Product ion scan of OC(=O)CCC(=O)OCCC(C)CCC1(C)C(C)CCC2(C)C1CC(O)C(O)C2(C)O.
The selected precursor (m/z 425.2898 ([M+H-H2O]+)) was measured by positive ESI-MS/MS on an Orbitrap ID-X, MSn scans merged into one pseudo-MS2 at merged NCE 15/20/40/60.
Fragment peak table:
81.0698:13[C6H9+] 95.0855:23[C7H11+] 105.0698:13[C8H9+] 107.0854:13[C8H11+] 119.0855:15[C9H11+] 121.1012:12[C9H13+] 163.0391:83 203.1796:19[C15H23+] 289.2531:17[C20H33O+] 365.2114:100 389.2692:29[C24H37O4+] 407.2803:16[C24H39O5+]
